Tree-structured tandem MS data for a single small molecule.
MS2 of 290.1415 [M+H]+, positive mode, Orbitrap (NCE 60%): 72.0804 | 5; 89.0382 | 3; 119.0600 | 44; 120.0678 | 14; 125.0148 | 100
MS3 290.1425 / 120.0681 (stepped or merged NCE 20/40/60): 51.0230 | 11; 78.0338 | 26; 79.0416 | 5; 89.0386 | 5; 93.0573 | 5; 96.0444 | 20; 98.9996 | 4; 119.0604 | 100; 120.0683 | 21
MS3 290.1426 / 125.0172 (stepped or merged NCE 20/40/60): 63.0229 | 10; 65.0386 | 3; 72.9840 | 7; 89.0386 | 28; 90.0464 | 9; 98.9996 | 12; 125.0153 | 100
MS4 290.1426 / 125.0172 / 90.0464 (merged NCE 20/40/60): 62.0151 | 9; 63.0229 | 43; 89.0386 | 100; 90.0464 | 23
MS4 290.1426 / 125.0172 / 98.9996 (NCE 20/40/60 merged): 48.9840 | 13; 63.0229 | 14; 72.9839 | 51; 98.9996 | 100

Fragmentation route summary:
C16H21ClN3+, minus C9H13ClN gives C7H8N2+
Based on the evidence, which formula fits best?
C16H20ClN3
Class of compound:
Benzenoids > Benzene and substituted derivatives > Benzylamines
Please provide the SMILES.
CN(C)CCN(Cc1ccc(Cl)cc1)c1ccccn1
Identify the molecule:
Chloropyramine
